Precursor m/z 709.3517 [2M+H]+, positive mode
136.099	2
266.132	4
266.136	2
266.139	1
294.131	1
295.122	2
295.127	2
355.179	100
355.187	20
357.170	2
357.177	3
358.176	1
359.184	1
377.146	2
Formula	C16H26N4O3S
Rdbe	6
Groups	amide, thioether, imidazole
Smiles	C1CCC(C)n2c(C(=O)NC(CCSC)C(=O)N(C)OC)cnc21
Instrument	Bruker timsTOF Pro 2
Collision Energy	40 eV
Ccs	262.1
